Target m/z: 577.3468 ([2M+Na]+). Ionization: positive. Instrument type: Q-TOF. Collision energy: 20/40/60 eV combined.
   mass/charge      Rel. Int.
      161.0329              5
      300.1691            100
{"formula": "C15H23N3O2", "fragments": "300.1691 C15H23N3NaO2+", "groups": "amide, alcohol", "smiles": "Cc1ccc(C(=O)N(CCO)CC2CCCCC2)nn1"}
